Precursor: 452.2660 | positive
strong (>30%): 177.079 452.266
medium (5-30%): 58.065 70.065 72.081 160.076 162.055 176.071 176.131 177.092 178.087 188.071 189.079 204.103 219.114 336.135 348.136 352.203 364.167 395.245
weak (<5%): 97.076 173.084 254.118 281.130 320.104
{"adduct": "[M+H]+", "formula": "C25H33N5O3", "rdbe": "12", "name": "(rac)-BAY1238097", "smiles": "CNC(=O)N1N=C(c2ccc(N3CCN(C)CC3)cc2)c2cc(OC)c(OC)cc2CC1C", "instrument": "Orbitrap ID-X", "collision_energy": "NCE 20/45/60 merged"}
